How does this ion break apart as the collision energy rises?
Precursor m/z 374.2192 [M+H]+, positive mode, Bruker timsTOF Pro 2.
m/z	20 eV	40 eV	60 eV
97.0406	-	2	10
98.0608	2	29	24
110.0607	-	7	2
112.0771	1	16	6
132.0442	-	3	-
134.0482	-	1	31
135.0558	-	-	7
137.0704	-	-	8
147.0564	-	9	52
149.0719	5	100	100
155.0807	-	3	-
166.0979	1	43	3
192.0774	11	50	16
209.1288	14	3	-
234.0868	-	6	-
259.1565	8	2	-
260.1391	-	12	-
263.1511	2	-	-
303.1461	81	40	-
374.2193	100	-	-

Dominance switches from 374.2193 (C19H28N5O3+) to 149.0719 (C8H9N2O+) across the collision energy range.
Question: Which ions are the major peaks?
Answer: 303.1461 C15H19N4O3+; 260.1391 C14H18N3O2+; 209.1288 C11H17N2O2+; 192.0774 C9H10N3O2+; 166.0979 C8H12N3O+; 149.0719 C8H9N2O+; 147.0564 C8H7N2O+; 112.0771 C6H10NO+
Question: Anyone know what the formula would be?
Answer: C19H27N5O3
Question: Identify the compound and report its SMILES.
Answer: O=C(N1CCCC1)N1CCC(C(=O)N2CCCC2c2ccc(O)nn2)CC1
